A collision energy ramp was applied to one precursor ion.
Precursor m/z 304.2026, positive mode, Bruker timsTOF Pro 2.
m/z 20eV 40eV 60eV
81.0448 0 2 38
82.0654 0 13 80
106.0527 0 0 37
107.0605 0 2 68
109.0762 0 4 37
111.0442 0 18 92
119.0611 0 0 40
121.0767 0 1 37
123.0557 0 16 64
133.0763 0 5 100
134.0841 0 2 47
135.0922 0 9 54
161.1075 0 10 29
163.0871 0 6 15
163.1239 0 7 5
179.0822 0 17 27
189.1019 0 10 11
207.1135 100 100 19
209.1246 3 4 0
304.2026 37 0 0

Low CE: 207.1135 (C11H15N2O2+) most intense. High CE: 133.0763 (C8H9N2+) most intense.
Adduct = [M+H]+
Fragments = 207.1135 C11H15N2O2+, 189.1019 C11H13N2O+, 179.0822 C9H11N2O2+, 163.0871 C9H11N2O+, 161.1075 C10H13N2+, 135.0922 C8H11N2+, 134.0841 C8H10N2+, 133.0763 C8H9N2+
Formula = C17H25N3O2
Smiles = C(C)n1ccnc1C1OCCCC1C(=O)N1CC=C(C)CC1
